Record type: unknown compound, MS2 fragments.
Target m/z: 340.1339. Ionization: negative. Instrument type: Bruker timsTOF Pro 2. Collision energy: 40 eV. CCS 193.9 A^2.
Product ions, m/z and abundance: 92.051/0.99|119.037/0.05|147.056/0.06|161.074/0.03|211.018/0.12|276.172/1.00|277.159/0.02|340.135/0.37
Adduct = [M-H]-
Neutral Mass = 341.1409
Precursor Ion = C15H22N3O4S-
Fragments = 211.018 C8H7N2O3S-, 119.037 C7H5NO-, 92.051 C6H6N-
Formula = C15H23N3O4S
Rdbe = 6
Smiles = NS(=O)(=O)c1ccc(C(=O)NCCN2CCOCC2(C)C)cc1
